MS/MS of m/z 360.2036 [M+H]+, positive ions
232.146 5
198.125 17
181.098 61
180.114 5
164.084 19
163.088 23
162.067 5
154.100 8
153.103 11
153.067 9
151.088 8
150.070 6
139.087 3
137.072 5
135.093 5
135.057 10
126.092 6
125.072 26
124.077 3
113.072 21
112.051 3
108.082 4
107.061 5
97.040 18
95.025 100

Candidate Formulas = C18H25N5O3 (+1.6 ppm), C16H27F2N5S (+2.2 ppm), C16H22FN9 (-5.3 ppm), C10H30ClN9OS (-5.4 ppm); 40 CHNOPSFCl formulas within 10 ppm
Formula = C18H25N5O3
Precursor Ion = C18H26N5O3+
Fragments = 198.125 C9H16N3O2+, 181.098 C9H13N2O2+, 164.084 C8H10N3O+, 163.088 C9H11N2O+, 125.072 C6H9N2O+, 113.072 C5H9N2O+, 97.040 C4H5N2O+, 95.025 C4H3N2O+
Name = 1-(cyclobutylmethyl)-N-[(3S,4S)-4-[(1-ethyl-1H-pyrazol-4-yl)oxy]oxolan-3-yl]-1H-pyrazole-5-carboxamide
Smiles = CCn1cc(OC2COCC2NC(=O)c2ccnn2CC2CCC2)cn1
Instrument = Bruker timsTOF Pro 2
Collision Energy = 40 eV
Ccs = 187.4
